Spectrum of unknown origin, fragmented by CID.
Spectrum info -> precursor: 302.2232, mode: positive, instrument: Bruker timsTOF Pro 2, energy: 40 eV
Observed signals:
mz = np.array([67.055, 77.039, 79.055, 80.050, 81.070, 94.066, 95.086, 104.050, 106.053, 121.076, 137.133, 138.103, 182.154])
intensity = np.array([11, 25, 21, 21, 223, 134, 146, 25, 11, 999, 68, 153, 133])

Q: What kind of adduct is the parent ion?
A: [M+H]+
Q: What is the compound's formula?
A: C18H27N3O
Q: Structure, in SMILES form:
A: c12cn[nH]c1CCC(NC(=O)C1CCCC3CCCCC31)C2
